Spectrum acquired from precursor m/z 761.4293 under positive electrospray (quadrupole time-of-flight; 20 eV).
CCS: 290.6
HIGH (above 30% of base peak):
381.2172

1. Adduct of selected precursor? [2M+H]+
2. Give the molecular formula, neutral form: C23H28N2O3
3. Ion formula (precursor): C46H57N4O6+
